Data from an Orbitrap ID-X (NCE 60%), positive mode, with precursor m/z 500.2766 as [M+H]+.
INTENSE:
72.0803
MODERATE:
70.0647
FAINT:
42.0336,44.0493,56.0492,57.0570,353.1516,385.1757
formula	C28H33N7O2
name	osimertinib
smiles	C=CC(=O)Nc1cc(Nc2nccc(-c3cn(C)c4ccccc34)n2)c(OC)cc1N(C)CCN(C)C
